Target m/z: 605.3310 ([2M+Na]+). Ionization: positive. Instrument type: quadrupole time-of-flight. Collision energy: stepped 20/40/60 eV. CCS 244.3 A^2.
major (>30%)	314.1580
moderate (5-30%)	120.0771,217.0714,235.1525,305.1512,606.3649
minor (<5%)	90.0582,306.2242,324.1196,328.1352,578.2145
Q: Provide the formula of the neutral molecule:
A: C14H21N5O2
Q: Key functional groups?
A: methoxy; urea; pyrimidine
Q: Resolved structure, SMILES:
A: c1(NC(=O)NC2CC=CCC2)c(OC)ncnc1N(C)C
